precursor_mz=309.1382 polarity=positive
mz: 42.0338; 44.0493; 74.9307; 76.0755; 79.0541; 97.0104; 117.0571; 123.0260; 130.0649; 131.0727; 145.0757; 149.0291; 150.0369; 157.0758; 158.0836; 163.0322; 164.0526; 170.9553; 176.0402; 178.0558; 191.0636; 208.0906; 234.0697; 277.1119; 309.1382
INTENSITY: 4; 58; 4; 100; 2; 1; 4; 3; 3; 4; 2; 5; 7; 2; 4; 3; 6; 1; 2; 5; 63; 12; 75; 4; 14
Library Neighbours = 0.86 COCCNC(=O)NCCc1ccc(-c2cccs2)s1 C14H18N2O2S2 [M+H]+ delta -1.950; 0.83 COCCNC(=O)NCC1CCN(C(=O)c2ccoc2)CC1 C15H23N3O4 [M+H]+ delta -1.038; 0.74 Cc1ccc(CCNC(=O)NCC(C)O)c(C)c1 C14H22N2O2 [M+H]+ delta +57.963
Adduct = [M+H]+
Formula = C14H20N4O2S
Fragments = 234.0697 C11H12N3OS+; 191.0636 C10H11N2S+; 76.0755 C3H10NO+
Groups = methoxy, urea, thiophene, pyrazole
Smiles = COCCNC(=O)NCCc1ccc(-c2cnn(C)c2)s1
Instrument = Orbitrap ID-X, MSn scans merged into one pseudo-MS2
Collision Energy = NCE 15/20/30/40/60 merged
